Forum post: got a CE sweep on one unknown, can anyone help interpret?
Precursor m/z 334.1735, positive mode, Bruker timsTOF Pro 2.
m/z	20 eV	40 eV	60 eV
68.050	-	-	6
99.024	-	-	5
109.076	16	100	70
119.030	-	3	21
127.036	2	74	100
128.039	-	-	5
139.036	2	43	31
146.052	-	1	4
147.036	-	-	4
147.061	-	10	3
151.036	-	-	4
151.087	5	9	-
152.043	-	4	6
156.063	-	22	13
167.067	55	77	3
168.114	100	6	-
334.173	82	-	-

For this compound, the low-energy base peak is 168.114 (C8H14N3O+) and the high-energy base peak is 127.036 (C7H5F2+).
What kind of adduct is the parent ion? [M+H]+. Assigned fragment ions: 168.114 C8H14N3O+, 167.067 C10H9F2+, 156.063 C8H8F2N+, 139.036 C8H5F2+, 127.036 C7H5F2+, 119.030 C8H4F+, 109.076 C6H9N2+. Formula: C18H21F2N3O. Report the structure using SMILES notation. c1(F)ccc(C2(NC(=O)CCc3c(C)n[nH]c3C)CCC2)c(F)c1. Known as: N-[1-(2,4-difluorophenyl)cyclobutyl]-3-(3,5-dimethyl-1H-pyrazol-4-yl)propanamide.
